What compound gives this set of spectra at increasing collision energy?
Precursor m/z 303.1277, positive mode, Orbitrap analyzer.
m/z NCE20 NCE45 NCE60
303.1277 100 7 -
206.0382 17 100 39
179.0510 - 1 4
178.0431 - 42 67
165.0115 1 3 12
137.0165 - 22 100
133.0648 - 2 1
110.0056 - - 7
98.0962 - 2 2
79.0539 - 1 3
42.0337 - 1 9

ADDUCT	[M+H]+
FRAGMENTS	206.0382 C9H8N3OS+, 178.0431 C8H8N3S+
FORMULA	C15H18N4OS
SMILES	Cc1nc(N)c2c(C)c(C(=O)N3CCCC4CC43)sc2n1
